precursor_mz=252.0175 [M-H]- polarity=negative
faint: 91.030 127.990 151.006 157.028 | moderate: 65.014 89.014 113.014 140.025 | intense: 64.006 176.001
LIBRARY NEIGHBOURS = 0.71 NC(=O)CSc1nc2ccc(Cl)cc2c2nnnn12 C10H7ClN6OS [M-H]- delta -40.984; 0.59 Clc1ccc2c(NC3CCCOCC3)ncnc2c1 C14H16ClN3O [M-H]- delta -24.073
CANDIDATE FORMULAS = C7H12Cl2F3NO (-0.1 ppm), C8H4FN5O4 (+0.2 ppm), C10H8ClN3O3 (-2.5 ppm); 11 CHNOPSFCl formulas within 5 ppm
FORMULA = C10H8ClN3O3
SMILES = COc1cc(C(=O)O)n(-c2ncccc2Cl)n1
INSTRUMENT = Orbitrap ID-X
COLLISION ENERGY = stepped or merged NCE 15/20/60
